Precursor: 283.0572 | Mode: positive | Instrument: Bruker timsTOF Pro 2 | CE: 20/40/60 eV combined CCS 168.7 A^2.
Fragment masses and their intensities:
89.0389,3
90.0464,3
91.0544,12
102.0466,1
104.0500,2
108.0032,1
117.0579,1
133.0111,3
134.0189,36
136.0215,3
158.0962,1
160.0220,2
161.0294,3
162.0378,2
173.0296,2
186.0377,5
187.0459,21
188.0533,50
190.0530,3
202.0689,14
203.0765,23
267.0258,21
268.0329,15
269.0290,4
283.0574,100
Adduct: [M+H]+
Formula: C12H14N2O2S2
Smiles: S(N)(=O)(=O)c1ccc(-c2csc(C(C)C)n2)cc1
